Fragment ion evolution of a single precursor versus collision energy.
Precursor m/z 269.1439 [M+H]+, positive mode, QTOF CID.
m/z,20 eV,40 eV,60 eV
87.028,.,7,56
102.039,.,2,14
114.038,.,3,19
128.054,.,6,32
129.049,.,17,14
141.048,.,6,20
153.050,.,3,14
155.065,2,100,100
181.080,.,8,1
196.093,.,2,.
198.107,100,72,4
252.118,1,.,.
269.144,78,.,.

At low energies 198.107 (C9H16N3S+) dominates the spectrum; 155.065 (C7H11N2S+) does so at high energies.
- Which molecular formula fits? C12H20N4OS
- Identify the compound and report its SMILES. Cc1nc(N2CCN(C(=O)C(C)N)CC2)sc1C
